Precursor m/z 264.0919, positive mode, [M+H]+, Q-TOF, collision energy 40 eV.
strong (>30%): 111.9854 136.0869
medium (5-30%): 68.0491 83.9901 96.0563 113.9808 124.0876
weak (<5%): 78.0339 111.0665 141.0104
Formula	C11H13N5OS
Precursor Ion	C11H14N5OS+
Smiles	Cc1nnc(CNC(=O)c2cscn2)n1C1CC1
Name	N-[(4-cyclopropyl-5-methyl-4H-1,2,4-triazol-3-yl)methyl]-1,3-thiazole-4-carboxamide
